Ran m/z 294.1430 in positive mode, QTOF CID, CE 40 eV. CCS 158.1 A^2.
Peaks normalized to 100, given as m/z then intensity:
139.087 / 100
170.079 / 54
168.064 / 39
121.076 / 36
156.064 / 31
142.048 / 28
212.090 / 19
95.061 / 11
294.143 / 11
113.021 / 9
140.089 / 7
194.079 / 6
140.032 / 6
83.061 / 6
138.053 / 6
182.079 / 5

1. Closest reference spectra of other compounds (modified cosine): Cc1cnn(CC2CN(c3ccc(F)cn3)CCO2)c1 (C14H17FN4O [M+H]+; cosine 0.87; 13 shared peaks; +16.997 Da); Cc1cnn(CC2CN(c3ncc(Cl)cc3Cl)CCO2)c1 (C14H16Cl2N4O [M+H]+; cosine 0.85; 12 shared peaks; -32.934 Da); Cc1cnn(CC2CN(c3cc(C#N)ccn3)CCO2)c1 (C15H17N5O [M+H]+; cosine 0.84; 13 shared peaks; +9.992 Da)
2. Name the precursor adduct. [M+H]+
3. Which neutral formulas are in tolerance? C9H19F4N3O3 (-1.8 ppm), C12H18F3N3O2 (+2.1 ppm), C9H20ClN7O2 (-3.3 ppm), C12H24ClN3OS (+9.8 ppm), C18H16FN3 (+9.9 ppm); 18 CHNOPSFCl formulas within 10 ppm
4. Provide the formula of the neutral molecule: C12H18F3N3O2
5. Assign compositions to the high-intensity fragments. 170.079 C6H11F3NO+; 168.064 C6H9F3NO+; 139.087 C7H11N2O+
6. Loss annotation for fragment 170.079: C6H8N2O
7. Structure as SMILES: Cc1cnn(CC2CN(CC(O)C(F)(F)F)CCO2)c1
